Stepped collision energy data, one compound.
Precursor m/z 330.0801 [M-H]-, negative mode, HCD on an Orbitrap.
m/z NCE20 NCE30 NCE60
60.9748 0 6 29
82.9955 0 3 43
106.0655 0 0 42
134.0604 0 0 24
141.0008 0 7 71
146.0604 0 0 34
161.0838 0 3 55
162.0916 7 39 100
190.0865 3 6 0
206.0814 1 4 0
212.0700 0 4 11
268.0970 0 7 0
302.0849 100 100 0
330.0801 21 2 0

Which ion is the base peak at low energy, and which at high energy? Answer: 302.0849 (C16H16NO3S-) and 162.0916 (C10H12NO-), respectively.
Fragments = 302.0849 C16H16NO3S-; 162.0916 C10H12NO-; 161.0838 C10H11NO-; 146.0604 C9H8NO-; 141.0008 C6H5O2S-; 134.0604 C8H8NO-; 106.0655 C7H8N-; 82.9955 C4H3S-
Formula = C17H17NO4S
Smiles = C(=O)(OCC(=O)c1cccs1)c1ccc(C)c(NC(=O)CC)c1
Name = 2-oxo-2-(2-thienyl)ethyl 4-methyl-3-(propionylamino)benzoate
